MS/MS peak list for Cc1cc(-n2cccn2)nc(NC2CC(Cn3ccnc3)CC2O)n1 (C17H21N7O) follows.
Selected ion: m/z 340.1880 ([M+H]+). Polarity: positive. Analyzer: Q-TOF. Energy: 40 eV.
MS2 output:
mass/charge|norm. int.|annotation
69.0454|5|C3H5N2+
77.0398|4|C6H5+
79.0549|5|C6H7+
108.0562|10|C5H6N3+
120.0569|2|C6H6N3+
159.0660|2|C8H7N4+
176.0938|100|C8H10N5+
186.1028|4|C11H12N3+
188.0939|29|C9H10N5+
202.1092|3|C10H12N5+
213.1014|3|
226.1090|3|C12H12N5+
254.1404|38|C14H16N5+
272.1515|27|C14H18N5O+
